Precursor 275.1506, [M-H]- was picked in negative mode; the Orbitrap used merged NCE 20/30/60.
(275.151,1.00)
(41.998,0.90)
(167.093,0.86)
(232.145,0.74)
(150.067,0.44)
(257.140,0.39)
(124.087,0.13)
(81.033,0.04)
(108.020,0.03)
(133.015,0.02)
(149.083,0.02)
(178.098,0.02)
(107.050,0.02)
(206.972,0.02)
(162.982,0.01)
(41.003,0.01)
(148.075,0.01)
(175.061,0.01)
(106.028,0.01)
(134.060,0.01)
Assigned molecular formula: C14H20N4O2. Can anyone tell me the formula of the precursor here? C14H19N4O2-. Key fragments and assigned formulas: 257.140 C14H17N4O-; 232.145 C13H18N3O-; 167.093 C7H11N4O-; 150.067 C7H8N3O-; 124.087 C6H10N3-; 81.033 C3H3N3-; 41.998 CNO-. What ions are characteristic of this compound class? 41.998 = cyanate. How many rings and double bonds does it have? 7. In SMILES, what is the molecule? CC#CCCCC(=O)Nc1c(C(N)=O)n[nH]c1C(C)C.
